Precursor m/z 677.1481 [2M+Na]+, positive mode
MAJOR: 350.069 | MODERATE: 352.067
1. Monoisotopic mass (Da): 327.0790
2. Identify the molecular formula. C15H13N5O2S
3. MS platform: Bruker timsTOF Pro 2
4. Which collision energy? 20/40/60 eV combined
5. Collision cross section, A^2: 239.5
